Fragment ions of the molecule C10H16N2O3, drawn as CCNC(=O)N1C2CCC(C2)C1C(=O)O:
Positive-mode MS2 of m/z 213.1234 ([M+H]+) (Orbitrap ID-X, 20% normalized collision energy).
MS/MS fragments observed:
Strong (above 30% of base peak):
213.1238 [C10H17N2O3+], 167.1181 [C9H15N2O+], 142.0865 [C7H12NO2+], 96.0809 [C6H10N+]
Medium (5-30%):
140.0709 [C7H10NO2+]
Weak (below 5%):
195.1131 [C10H15N2O2+]
